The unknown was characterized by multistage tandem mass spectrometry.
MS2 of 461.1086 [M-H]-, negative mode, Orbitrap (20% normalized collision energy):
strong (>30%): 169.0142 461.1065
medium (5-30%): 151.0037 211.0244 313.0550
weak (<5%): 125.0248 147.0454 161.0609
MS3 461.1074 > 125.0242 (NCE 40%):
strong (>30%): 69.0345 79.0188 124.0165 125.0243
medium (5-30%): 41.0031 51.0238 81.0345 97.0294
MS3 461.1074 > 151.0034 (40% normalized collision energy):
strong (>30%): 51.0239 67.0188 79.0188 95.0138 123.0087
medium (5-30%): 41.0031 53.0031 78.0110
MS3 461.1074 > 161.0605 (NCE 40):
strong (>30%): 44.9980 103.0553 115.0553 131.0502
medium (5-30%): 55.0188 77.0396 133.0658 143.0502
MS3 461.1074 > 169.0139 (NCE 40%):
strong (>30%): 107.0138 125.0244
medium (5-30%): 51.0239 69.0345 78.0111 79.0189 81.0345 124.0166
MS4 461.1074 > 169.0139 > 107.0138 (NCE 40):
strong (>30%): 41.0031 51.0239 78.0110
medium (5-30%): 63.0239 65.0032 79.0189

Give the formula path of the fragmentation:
C22H21O11- -(C16H16O8)-> C6H5O3-
C22H21O11- -(C15H18O7)-> C7H3O4-
C22H21O11- -(C12H12O9)-> C10H9O2-
C22H21O11- -(C15H16O6)-> C7H5O5- -(CH2O3)-> C6H3O2-
FORMULA	C22H22O11
CLASS	Phenylpropanoids and polyketides > Tannins
SMILES	O=C(C=Cc1ccccc1)OCC1OC(OC(=O)c2cc(O)c(O)c(O)c2)C(O)C(O)C1O
NAME	1-O-Galloyl-6-O-cinnamoylglucose
